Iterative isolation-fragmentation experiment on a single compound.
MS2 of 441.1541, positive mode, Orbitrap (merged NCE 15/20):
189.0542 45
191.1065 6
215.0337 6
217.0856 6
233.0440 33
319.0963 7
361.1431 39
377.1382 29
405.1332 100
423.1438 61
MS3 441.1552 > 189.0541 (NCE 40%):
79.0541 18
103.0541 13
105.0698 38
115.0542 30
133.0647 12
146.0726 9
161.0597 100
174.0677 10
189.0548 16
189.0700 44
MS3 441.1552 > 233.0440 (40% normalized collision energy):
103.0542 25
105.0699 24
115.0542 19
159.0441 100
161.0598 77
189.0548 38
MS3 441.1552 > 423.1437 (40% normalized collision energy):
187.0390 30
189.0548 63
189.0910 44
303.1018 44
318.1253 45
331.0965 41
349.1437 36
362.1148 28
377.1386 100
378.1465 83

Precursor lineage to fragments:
C24H25O8+ -(C13H16O5)-> C11H9O3+
C24H25O8+ -(C12H16O3)-> C12H9O5+
C24H25O8+ -(H2O)-> C24H23O7+
{"adduct": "[M+H]+", "formula": "C24H24O8", "class": "Depsides and depsidones", "smiles": "Oc1cc(C(C)=CC(=O)O)c2c(c1CO)Oc1c(C(C)=CC)cc(OC)c(C)c1OC2=O", "name": "Auranticin A"}
